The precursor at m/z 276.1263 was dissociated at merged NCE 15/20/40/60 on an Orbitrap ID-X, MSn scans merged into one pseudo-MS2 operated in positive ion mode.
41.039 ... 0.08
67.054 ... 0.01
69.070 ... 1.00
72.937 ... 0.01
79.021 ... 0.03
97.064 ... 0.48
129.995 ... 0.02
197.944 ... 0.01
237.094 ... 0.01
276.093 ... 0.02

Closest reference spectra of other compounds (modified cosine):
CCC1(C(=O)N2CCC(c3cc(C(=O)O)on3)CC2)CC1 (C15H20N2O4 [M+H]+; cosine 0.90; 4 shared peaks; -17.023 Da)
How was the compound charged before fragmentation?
[M+H]+
Best-fit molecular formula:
C12H21NO4S
Note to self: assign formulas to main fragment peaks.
97.064 C6H9O+; 69.070 C5H9+; 41.039 C3H5+
Notes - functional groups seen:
amide; sulfonamide
What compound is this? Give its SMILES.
O=C(NS(=O)(=O)CC1CCCCO1)C1CCCC1
